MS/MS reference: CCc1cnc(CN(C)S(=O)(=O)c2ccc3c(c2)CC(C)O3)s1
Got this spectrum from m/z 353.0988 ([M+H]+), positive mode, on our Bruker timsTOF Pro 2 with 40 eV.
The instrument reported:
- over 30%: 126.0380	99.0271
- 5 to 30%: 133.0658	149.0607
- up to 5%: 197.0276
CCS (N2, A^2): 184.5
